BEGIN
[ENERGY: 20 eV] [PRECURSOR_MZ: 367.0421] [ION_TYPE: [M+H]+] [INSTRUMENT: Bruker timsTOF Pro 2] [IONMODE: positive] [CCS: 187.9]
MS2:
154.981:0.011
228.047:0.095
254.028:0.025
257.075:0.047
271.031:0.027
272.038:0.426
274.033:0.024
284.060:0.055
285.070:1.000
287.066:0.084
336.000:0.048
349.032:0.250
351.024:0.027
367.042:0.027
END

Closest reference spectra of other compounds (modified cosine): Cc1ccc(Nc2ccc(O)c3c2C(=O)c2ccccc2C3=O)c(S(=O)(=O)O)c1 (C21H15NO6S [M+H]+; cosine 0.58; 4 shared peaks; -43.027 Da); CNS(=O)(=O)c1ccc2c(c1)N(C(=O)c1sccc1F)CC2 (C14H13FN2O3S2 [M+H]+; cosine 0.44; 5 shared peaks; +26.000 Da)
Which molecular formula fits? C15H14N2O5S2
Determine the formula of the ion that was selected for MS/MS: C15H15N2O5S2+
Which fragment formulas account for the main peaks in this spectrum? 349.032 C15H13N2O4S2+; 272.038 C14H10NO3S+; 228.047 C13H10NOS+
Annotated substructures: carboxylic acid, amide, sulfonamide, benzene ring, thiophene
Structure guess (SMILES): CNS(=O)(=O)c1ccc2c(c1)N(C(=O)c1ccc(C(=O)O)s1)CC2
What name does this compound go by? 5-[6-(methylsulfamoyl)-2,3-dihydro-1H-indole-1-carbonyl]thiophene-2-carboxylic acid
